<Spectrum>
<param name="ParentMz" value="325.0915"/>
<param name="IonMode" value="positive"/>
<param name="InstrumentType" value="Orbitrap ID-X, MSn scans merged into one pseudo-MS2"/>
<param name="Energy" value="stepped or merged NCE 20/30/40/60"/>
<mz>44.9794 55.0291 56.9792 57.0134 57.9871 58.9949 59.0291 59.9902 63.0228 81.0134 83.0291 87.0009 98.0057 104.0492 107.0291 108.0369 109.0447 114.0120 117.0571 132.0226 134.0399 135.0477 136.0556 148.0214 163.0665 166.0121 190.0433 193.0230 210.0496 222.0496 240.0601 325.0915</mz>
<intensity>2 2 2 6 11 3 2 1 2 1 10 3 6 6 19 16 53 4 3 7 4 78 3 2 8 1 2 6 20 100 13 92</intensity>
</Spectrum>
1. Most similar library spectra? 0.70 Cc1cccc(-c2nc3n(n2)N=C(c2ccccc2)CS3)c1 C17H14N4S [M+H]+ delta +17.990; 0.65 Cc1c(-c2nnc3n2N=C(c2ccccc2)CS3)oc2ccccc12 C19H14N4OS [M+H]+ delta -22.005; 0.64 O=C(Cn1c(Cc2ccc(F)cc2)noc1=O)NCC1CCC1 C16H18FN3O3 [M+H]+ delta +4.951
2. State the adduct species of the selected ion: [M+H]+
3. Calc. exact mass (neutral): 324.0845
4. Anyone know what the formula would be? C17H13FN4S
5. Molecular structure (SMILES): n1c(Cc2ccc(F)cc2)nc2n1N=C(c1ccccc1)CS2
